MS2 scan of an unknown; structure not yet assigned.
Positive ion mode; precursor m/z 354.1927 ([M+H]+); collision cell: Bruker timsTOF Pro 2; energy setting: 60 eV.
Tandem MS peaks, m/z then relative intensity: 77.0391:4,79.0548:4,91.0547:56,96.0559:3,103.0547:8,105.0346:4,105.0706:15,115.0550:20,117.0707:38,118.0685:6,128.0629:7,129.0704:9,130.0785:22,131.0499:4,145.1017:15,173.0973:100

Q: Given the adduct [M+H]+, what is the neutral mass? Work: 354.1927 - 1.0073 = 353.1854 Da.
Mass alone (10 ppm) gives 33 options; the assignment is C19H23N5O2, error +0.7 ppm, RDBE 11.
Formulas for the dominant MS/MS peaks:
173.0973 C12H13O+, loss of C7H11N5O
130.0785 C10H10+, loss of C9H14N5O2
117.0707 C9H9+, loss of C10H15N5O2
115.0550 C9H7+, loss of C10H17N5O2
91.0547 C7H7+, loss of C12H17N5O2; benzyl/tropylium
Rough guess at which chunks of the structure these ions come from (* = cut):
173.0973 *C(=O)c1ccc(C2CCCC2)cc1
It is 7-(4-cyclopentylbenzoyl)-3-methyl-5H,6H,7H,8H-[1,2,4]triazolo[4,3-a]pyrazine-6-carboxamide, C19H23N5O2; SMILES string Cc1nnc2n1CC(C(N)=O)N(C(=O)c1ccc(C3CCCC3)cc1)C2.
